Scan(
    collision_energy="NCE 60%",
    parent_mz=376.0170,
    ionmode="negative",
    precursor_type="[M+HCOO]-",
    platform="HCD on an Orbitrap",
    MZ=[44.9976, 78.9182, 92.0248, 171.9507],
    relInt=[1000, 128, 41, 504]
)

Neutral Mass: 331.0181
Formula: C12H10BrN7
Diagnostic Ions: 78.9182 = bromide
Groups: pyridine; pyrimidine; aryl bromide
Smiles: Brc1cnc(NCc2cn(-c3ccncc3)nn2)nc1
